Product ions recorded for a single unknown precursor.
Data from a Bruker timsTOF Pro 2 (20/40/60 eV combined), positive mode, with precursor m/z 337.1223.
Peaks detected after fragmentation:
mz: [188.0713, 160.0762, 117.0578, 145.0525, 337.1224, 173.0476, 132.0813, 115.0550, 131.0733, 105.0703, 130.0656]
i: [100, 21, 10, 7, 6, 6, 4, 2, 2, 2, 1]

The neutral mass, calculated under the [M+H]+ assumption, is 337.1223 - 1.0073 = 336.1150 Da.
Formula: C16H20N2O4S, +1.9 ppm, RDBE 8 (one of 78 candidates at 10 ppm).
Product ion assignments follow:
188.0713 C11H10NO2+, loss of C5H11NO2S
173.0476 C10H7NO2+, loss of C6H14NO2S
160.0762 C10H10NO+, loss of C6H11NO3S
145.0525 C9H7NO+, loss of C7H14NO3S
117.0578 C8H7N+, loss of C8H14NO4S
Answer: C16H20N2O4S, CC1(C)C(=O)Nc2ccc(C(=O)N3CCC(S(C)(=O)=O)C3)cc21
